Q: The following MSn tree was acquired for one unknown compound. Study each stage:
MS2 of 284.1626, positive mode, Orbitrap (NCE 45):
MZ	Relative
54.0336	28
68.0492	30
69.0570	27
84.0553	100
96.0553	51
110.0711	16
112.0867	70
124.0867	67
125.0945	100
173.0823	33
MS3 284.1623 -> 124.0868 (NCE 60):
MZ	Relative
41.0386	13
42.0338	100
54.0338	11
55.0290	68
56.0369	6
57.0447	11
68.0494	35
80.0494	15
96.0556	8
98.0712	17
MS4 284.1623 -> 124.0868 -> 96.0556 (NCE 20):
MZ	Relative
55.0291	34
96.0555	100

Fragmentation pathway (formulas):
C14H18N7+ -(C8H8N4)-> C6H10N3+ -(C2H4)-> C4H6N3+
adduct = [M+H]+
formula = C14H17N7
smiles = CCn1nnc(C)c1CNc1cnn(-c2ccccc2)n1
